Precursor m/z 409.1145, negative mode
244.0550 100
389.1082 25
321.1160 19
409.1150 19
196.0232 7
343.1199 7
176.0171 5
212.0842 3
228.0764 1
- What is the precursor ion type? [M-H]-
- What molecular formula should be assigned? C21H19FN4O2S
- Unsaturation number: 14
- Which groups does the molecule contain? amide, methoxy, thioether, benzene ring, pyridine, aryl fluoride
- Suggested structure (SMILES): COc1ccc2c(C)cc3nnc(SC(C)C(=O)Nc4ccccc4F)n3c2c1
- Instrument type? Bruker timsTOF Pro 2
- CE: 20 eV
- Collision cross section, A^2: 187.2
